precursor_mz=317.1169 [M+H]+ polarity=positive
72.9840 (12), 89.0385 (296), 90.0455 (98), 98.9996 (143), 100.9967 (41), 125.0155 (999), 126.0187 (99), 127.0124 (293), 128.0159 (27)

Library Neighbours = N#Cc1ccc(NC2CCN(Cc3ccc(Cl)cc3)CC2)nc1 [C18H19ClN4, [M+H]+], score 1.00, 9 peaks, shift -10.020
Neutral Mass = 316.1091
Candidate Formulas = C16H17ClN4O (+1.7 ppm), C16H16F4O2 (+3.1 ppm), C15H21ClO5 (+5.9 ppm), C9H20N2O10 (-6.9 ppm), C10H24N2O5S2 (-9.6 ppm); 61 CHNOPSFCl formulas within 10 ppm
Formula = C16H17ClN4O
Precursor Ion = C16H18ClN4O+
Smiles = C1(C2CC2)CC1C(=O)Nc1ncn(Cc2ccc(Cl)cc2)n1
Instrument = Bruker timsTOF Pro 2
Collision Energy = 60 eV
Ccs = 183.5
